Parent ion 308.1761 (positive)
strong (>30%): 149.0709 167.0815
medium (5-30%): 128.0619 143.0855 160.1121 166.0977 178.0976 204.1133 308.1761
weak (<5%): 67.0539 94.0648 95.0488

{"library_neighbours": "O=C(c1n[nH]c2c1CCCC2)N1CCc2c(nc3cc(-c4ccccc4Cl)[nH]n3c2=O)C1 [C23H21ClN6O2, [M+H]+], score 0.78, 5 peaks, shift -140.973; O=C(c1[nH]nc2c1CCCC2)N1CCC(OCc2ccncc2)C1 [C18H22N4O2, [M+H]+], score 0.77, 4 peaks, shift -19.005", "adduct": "[M+H-H2O]+", "formula": "C19H23N3O2", "fragments": "204.1133 C11H14N3O+; 160.1121 C11H14N+; 149.0709 C8H9N2O+; 143.0855 C11H11+; 128.0619 C10H8+", "smiles": "c1ccc(C(O)C2(CNC(=O)c3n[nH]c4c3CCCC4)CC2)cc1", "instrument": "Orbitrap ID-X", "collision_energy": "NCE 20/30/60 merged"}
